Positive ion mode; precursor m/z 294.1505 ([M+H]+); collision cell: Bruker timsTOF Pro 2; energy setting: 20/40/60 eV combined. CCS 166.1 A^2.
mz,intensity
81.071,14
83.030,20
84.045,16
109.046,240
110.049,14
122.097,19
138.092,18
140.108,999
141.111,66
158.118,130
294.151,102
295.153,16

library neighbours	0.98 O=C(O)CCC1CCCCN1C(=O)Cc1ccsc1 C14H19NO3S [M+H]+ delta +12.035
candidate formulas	C16H20FNO3 (+1.7 ppm), C14H22F3NS (+2.4 ppm), C14H20ClN5 (+8.5 ppm); 18 CHNOPSFCl formulas within 10 ppm
formula	C16H20FNO3
fragments	158.118 C8H16NO2+, 140.108 C8H14NO+, 109.046 C7H6F+
diagnostic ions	109.046 = fluorobenzyl
smiles	C(=O)(Cc1ccc(F)cc1)N1CCCCC1CCC(=O)O
